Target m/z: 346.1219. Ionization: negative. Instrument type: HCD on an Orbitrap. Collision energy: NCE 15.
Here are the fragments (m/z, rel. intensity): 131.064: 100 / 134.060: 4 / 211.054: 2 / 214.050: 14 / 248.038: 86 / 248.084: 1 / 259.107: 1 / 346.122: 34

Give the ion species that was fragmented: [M-H]-. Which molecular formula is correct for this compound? C17H21N3O3S. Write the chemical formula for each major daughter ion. 248.038 C12H10NO3S-; 214.050 C12H8NO3-; 131.064 C5H11N2S-. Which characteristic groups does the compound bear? amide, lactam, ketone, thioether, benzene ring. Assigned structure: C(C)(=O)c1ccc(NC(=O)CC2SC(=NCC)N(CC)C2=O)cc1.
